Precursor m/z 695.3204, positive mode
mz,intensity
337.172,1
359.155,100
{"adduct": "[2M+Na]+", "formula": "C18H22F2N2O2", "rdbe": "8", "instrument": "Bruker timsTOF Pro 2", "collision_energy": "40 eV", "ccs": "248.0"}
